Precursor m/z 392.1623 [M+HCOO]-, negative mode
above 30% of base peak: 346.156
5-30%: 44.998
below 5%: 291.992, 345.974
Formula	C18H22FN3O3
Fragments	346.156 C18H21FN3O3-, 44.998 CHO2-
Class	Organoheterocyclic compounds > Quinolines and derivatives > Quinoline carboxylic acids
Smiles	CCn1cc(C(=O)O)c(=O)c2c(N)c(F)c(NC3CCCCC3)cc21
Instrument	Orbitrap ID-X
Collision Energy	NCE 15
